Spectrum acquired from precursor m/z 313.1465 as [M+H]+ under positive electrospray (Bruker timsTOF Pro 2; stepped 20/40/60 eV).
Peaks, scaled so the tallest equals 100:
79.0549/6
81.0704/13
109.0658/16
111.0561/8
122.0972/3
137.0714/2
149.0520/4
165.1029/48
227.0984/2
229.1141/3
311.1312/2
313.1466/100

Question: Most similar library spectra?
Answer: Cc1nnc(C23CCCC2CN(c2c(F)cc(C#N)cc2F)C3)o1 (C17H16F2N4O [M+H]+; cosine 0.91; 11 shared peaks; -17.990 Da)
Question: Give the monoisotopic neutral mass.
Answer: 312.1386
Question: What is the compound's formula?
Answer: C17H17FN4O
Question: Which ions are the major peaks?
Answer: 165.1029 C9H13N2O+, 111.0561 C5H7N2O+, 81.0704 C6H9+
Question: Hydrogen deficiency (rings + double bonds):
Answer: 11
Question: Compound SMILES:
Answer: Cc1nnc(C23CCCC2CN(c2ccc(C#N)cc2F)C3)o1
